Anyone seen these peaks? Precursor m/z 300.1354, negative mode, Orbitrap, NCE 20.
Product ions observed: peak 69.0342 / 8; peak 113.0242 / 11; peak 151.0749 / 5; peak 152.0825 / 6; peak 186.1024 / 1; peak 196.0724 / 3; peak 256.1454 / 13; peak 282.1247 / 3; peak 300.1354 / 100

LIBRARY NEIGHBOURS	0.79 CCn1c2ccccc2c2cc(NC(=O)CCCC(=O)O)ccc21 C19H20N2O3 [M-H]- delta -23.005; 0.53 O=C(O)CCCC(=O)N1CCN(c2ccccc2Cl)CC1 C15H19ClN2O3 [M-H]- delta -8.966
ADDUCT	[M-H]-
CANDIDATE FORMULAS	C16H19N3O3 (+0.1 ppm), C8H21ClFN7O2 (-0.8 ppm), C10H20N7O2P (+3.5 ppm); 14 CHNOPSFCl formulas within 5 ppm
FORMULA	C16H19N3O3
FRAGMENTS	256.1454 C15H18N3O-, 196.0724 C8H10N3O3-, 152.0825 C7H10N3O-, 151.0749 C7H9N3O-, 113.0242 C5H5O3-, 69.0342 C4H5O-
GROUPS	carboxylic acid; amide; benzene ring; pyrazole
NAME	5-{[1-(2-methylbenzyl)-1H-pyrazol-3-yl]amino}-5-oxopentanoic acid
SMILES	Cc1ccccc1Cn1ccc(NC(=O)CCCC(=O)O)n1
